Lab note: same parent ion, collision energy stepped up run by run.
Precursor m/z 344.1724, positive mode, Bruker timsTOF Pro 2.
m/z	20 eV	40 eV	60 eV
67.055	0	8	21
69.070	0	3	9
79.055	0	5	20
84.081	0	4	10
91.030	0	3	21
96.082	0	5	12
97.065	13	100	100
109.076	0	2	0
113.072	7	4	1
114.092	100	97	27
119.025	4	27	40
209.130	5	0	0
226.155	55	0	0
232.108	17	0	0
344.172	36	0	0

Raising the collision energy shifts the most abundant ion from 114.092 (C6H12NO+) to 97.065 (C6H9O+).
Adduct:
[M+H]+
What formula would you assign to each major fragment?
232.108 C12H14N3O2+, 226.155 C11H20N3O2+, 119.025 C6H3N2O+, 114.092 C6H12NO+, 97.065 C6H9O+, 96.082 C6H10N+, 91.030 C5H3N2+, 79.055 C6H7+
Which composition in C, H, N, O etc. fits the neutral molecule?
C17H21N5O3
Compound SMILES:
CC(C)c1noc(C(NC(=O)c2cc(C#N)c[nH]2)C2CCOCC2)n1
